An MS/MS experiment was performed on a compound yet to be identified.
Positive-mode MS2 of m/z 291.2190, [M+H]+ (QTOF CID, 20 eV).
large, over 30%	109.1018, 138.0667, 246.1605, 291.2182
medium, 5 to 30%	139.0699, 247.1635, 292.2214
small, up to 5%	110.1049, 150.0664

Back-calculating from [M+H]+, 291.2190 - 1.0073 yields a neutral mass of 290.2117 Da.
The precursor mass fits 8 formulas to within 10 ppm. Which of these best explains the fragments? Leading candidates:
C13H27FN4O2 -0.3 ppm, 20%
C16H26N4O +3.7 ppm, 89%
C9H23FN10 +9.0 ppm, 20%
Fragment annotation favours C16H26N4O, with a +3.7 ppm error and RDBE of 6.
Major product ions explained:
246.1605 C14H20N3O+, loss of dimethylamine or ethylamine (C2H7N)
150.0664 C7H8N3O+, loss of C9H19N
138.0667 C6H8N3O+, loss of C10H19N
109.1018 C8H13+, loss of C8H14N4O
Best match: N-{[1-(dimethylamino)cycloheptyl]methyl}-2-methylpyrimidine-4-carboxamide (C16H26N4O), SMILES Cc1nccc(C(=O)NCC2(N(C)C)CCCCCC2)n1
